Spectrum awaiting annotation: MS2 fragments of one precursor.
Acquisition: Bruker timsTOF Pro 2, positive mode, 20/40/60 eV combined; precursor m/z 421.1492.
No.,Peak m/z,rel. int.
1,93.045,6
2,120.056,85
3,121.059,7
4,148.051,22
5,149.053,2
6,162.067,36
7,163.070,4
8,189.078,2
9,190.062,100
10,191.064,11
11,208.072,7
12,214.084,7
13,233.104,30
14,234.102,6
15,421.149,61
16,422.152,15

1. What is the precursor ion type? [M+H]+
2. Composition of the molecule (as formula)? C20H19F3N4O3
3. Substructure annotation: amide; benzene ring; morpholine; pyrazole; trifluoromethyl
4. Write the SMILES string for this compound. Cc1oc(-c2cnn(C)c2)nc1C(=O)N1CCOC(c2ccc(C(F)(F)F)cc2)C1
